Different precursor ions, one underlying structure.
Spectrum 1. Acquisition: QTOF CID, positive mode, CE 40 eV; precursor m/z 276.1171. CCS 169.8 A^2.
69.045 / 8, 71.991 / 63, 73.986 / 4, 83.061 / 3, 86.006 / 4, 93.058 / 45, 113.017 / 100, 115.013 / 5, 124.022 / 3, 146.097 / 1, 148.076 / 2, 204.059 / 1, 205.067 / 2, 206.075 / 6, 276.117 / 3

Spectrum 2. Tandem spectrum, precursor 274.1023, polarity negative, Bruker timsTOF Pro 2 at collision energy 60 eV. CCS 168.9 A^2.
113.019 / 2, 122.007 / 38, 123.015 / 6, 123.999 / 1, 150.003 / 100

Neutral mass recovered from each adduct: 275.1098 from 276.1171 as [M+H]+, 275.1096 from 274.1023 as [M-H]-.
FORMULA: C14H17N3OS
FRAGMENTS: from the [M+H]+ precursor, 206.075 C10H12N3S+; 124.022 C6H6NS+; 113.017 C4H5N2S+; 93.058 C6H7N+; 69.045 C3H5N2+
SMILES: CC(C)C(=O)Nc1ccc(Sc2nccn2C)cc1
